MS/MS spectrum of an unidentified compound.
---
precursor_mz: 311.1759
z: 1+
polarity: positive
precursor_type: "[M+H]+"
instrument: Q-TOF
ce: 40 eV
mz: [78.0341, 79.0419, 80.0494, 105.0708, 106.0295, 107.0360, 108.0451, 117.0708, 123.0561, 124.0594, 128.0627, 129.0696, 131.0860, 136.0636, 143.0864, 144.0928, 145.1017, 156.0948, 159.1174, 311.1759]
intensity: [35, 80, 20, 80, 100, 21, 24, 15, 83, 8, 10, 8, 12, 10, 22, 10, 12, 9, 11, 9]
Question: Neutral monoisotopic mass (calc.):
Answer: 310.1681
Question: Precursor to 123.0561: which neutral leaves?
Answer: C13H16O
Question: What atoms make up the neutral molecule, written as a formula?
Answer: C19H22N2O2
Question: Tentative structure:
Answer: Cc1ccccc1C1(CNC(=O)c2cccnc2)CCOCC1
